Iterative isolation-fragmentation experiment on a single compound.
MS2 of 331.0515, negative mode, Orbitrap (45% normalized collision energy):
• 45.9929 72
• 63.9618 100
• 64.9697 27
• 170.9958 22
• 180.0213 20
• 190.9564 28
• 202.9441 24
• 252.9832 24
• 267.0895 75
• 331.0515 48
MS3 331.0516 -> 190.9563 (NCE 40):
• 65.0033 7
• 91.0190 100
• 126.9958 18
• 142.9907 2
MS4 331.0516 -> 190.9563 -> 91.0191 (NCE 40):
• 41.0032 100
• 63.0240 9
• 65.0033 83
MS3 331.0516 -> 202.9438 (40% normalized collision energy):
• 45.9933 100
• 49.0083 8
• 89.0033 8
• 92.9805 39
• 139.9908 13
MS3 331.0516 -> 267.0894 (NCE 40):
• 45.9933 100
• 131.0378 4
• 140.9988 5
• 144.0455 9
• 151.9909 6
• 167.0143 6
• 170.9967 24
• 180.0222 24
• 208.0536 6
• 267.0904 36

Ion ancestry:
C13H16ClN2O4S- -(C7H14NO)-> C6H2ClNO3S-
Adduct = [M-H]-
Formula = C13H17ClN2O4S
Smiles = CC1CCC(NS(=O)(=O)c2ccc(Cl)c([N+](=O)[O-])c2)CC1
